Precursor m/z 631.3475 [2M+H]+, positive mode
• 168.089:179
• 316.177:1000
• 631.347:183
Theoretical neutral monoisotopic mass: 315.1695
State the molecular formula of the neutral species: C16H21N5O2
Main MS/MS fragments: 316.177 C16H22N5O2+, 168.089 C6H10N5O+
Suggested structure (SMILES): COCC(C)(NC(=O)c1nc2n(n1)CCCN2)c1ccccc1
Compound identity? N-(1-methoxy-2-phenylpropan-2-yl)-4H,5H,6H,7H-[1,2,4]triazolo[1,5-a]pyrimidine-2-carboxamide
MS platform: Bruker timsTOF Pro 2
CE: 20 eV
CCS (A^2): 258.6
